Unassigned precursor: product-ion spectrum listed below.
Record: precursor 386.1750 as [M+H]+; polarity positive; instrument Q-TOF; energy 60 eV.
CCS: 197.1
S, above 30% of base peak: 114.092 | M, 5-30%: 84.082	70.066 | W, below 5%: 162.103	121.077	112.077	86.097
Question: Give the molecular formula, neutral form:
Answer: C20H24ClN5O
Question: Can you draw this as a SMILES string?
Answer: c1(C)c(-c2ccc(Cl)cc2)nn2c(NCCN3CCOCC3)cc(C)nc12
Question: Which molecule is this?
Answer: 2-(4-chlorophenyl)-3,5-dimethyl-N-[2-(morpholin-4-yl)ethyl]pyrazolo[1,5-a]pyrimidin-7-amine
